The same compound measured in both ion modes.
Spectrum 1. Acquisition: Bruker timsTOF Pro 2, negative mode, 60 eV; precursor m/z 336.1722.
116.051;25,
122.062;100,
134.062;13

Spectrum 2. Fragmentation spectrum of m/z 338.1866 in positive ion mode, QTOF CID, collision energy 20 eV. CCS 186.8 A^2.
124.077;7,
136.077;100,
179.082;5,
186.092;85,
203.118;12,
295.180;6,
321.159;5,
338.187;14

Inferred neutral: 337.1795 from 336.1722 as [M-H]-; 337.1793 from 338.1866 as [M+H]+
{"formula": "C20H23N3O2", "fragments": "from the [M+H]+ precursor, 321.159 C20H21N2O2+, 203.118 C12H15N2O+, 186.092 C12H12NO+, 136.077 C8H10NO+, 124.077 C7H10NO+", "smiles": "N(Cc1c(C)cc(C)[nH]c1=O)C(=O)c1cn(CCC)c2ccccc12"}
